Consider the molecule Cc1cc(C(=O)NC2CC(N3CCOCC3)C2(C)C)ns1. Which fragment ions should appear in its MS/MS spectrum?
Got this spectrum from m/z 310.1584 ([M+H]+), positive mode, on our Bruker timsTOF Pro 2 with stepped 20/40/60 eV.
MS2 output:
70.996		0.03
79.055		0.07 C6H7+
81.070		0.18 C6H9+
98.006		0.23 C4H4NS+
126.001		0.62 C5H4NOS+
143.028		0.10 C5H7N2OS+
155.027		0.02 C6H7N2OS+
168.139		0.06 C10H18NO+
205.080		0.07 C11H13N2S+
223.090		0.26 C11H15N2OS+
310.159		1.00 C15H24N3O2S+
CCS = 173.0
